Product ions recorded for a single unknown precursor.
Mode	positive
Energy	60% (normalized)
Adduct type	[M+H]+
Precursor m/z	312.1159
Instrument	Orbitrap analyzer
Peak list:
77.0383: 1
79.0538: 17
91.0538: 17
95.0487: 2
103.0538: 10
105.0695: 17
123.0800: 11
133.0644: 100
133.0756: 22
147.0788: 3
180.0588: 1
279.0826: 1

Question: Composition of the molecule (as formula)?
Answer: C17H17N3OS
Question: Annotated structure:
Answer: CCc1ccc(C(=O)Nc2cc(-c3ccn[nH]3)sc2C)cc1
Question: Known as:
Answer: 4-ETHYL-N-[2-METHYL-5-(1H-PYRAZOL-5-YL)THIOPHEN-3-YL]BENZAMIDE
